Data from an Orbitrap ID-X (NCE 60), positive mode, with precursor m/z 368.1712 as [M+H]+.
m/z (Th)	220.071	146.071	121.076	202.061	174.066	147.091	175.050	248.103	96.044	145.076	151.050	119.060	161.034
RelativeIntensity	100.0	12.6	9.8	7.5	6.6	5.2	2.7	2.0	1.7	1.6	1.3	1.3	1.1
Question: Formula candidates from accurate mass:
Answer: C14H22ClN9O (+0.9 ppm), C19H21N5O3 (-1.4 ppm), C13H26ClF4N3O2 (-2.8 ppm), C12H27ClN7O2P (-3.6 ppm), C14H24F3N5OS (-3.9 ppm); 28 CHNOPSFCl formulas within 5 ppm
Question: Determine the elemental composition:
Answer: C19H21N5O3
Question: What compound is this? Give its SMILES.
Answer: CCOC(=O)c1c(C)oc2ncnc(N3CCN(c4ccccn4)CC3)c12
Question: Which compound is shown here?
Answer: ETHYL 6-METHYL-4-[4-(PYRIDIN-2-YL)PIPERAZIN-1-YL]FURO[2,3-D]PYRIMIDINE-5-CARBOXYLATE
